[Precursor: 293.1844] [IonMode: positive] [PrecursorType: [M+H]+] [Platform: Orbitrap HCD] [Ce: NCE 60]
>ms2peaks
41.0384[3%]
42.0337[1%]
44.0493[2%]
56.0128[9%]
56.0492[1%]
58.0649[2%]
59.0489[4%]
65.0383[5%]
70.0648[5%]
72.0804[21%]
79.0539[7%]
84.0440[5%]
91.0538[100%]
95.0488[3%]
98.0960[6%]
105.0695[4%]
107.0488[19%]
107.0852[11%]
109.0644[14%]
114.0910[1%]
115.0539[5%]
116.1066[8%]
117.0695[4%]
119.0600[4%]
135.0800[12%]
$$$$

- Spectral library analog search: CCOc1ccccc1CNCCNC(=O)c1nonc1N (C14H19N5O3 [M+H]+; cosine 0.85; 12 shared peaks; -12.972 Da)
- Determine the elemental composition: C16H24N2O3
- In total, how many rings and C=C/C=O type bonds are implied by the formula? 6
- Please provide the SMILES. CCOc1ccccc1CNC(=O)N1CCCOC(C)C1
- Identity: N-[(2-ethoxyphenyl)methyl]-2-methyl-1,4-oxazepane-4-carboxamide
